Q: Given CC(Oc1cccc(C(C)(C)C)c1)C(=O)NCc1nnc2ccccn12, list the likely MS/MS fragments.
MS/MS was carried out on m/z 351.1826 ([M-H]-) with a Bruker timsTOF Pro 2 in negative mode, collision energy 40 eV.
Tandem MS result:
Mz = np.array([91.031, 118.041, 133.066, 134.074, 149.098, 172.039])
int = np.array([65, 620, 84, 67, 999, 111])
ion = ["", "C6H4N3-", "C9H9O-", "C7H8N3-", "C10H13O-", ""]
